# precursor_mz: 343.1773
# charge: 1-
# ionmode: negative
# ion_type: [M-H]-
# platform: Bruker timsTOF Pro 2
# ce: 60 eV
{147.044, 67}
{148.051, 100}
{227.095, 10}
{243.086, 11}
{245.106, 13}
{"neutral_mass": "344.1848", "precursor_ion": "C18H23N4O3-", "formula": "C18H24N4O3", "smiles": "CC(C)(C)CC(=O)N1CCCC1C(=O)Nc1ccc2[nH]c(=O)[nH]c2c1"}
